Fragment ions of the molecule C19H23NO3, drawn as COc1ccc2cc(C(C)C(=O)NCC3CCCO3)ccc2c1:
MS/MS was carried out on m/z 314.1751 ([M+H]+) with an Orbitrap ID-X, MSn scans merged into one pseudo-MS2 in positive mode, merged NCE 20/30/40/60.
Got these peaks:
185.0960	100
102.0910	58
170.0726	39
141.0698	38
314.1750	36
153.0697	20
152.0619	19
169.0648	18
